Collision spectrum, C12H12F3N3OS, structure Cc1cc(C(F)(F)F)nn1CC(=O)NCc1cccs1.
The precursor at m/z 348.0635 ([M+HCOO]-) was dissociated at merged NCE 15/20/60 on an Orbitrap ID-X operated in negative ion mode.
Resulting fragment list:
Big peaks (> 30 %): 302.0580 [C12H11F3N3OS-], 143.0428 [C6H5F2N2-]
Mid-size peaks (5–30 %): 44.9978, 149.0333 [C5H4F3N2-], 68.9955 [CF3-], 82.9959 [C4H3S-], 123.0365 [C6H4FN2-]
Small peaks (≤ 5 %): 78.9854, 163.0487 [C6H6F3N2-], 63.9621
